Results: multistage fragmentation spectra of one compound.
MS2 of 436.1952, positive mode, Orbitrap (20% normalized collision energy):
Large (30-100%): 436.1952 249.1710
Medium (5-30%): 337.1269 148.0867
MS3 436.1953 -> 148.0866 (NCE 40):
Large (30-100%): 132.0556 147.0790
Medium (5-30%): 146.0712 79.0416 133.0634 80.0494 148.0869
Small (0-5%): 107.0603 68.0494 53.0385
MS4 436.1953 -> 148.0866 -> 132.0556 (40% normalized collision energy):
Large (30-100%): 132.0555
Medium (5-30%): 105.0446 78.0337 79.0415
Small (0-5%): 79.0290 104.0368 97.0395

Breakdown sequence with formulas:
C21H25F3N5O2+ -(C13H15F3N2O2)-> C8H10N3+ -(CH4)-> C7H6N3+
{"adduct": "[M+H]+", "formula": "C21H24F3N5O2", "smiles": "C1c2c(nc(CNC(=O)C3CCC3)n2C)CCN1C(=O)Nc1ccc(C(F)(F)F)cc1"}
